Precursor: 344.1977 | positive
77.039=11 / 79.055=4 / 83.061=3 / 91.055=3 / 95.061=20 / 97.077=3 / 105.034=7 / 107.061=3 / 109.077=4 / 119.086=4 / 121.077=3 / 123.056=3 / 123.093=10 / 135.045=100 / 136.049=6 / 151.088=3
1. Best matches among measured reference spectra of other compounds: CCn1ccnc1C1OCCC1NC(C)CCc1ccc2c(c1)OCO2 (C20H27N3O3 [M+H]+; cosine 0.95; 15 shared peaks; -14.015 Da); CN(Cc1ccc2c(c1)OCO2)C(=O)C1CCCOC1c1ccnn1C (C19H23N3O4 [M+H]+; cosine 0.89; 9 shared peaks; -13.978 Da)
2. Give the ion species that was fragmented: [M+H]+
3. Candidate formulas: C13H31Cl2N5O (-0.4 ppm), C19H25N3O3 (+2.4 ppm), C18H30ClNO3 (-2.9 ppm), C13H26N7O2P (+5.4 ppm); 39 CHNOPSFCl formulas within 10 ppm
4. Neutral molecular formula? C19H25N3O3
5. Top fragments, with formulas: 135.045 C8H7O2+; 123.093 C7H11N2+; 105.034 C7H5O+; 95.061 C5H7N2+; 77.039 C6H5+
6. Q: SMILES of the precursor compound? CC(CCc1ccc2c(c1)OCO2)NC1CCOC1c1nccn1C
7. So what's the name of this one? (2S,3S)-N-[4-(1,3-dioxaindan-5-yl)butan-2-yl]-2-(1-methyl-1H-imidazol-2-yl)oxolan-3-amine
8. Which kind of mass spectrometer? Bruker timsTOF Pro 2
9. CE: 60 eV
10. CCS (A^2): 174.9
